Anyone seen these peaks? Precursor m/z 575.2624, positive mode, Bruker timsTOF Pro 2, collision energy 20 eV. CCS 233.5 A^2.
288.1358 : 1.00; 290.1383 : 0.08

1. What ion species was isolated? [2M+H]+
2. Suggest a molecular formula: C15H17N3O3
3. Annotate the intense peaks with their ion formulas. 288.1358 C15H18N3O3+
